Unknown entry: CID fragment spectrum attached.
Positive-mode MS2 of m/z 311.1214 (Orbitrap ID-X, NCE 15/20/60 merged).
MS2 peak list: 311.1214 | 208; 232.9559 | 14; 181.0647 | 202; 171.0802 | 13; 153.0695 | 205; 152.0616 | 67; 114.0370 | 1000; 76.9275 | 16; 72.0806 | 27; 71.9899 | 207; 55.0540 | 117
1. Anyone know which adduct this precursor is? [M+H]+
2. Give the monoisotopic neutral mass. 310.1140
3. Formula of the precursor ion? C18H19N2OS+
4. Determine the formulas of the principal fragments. 153.0695 C12H9+; 114.0370 C5H8NS+; 71.9899 C2H2NS+
5. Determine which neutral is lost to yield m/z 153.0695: C6H10N2OS
6. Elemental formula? C18H18N2OS
7. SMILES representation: S=C(NC(=O)c1ccc(-c2ccccc2)cc1)N1CCCC1
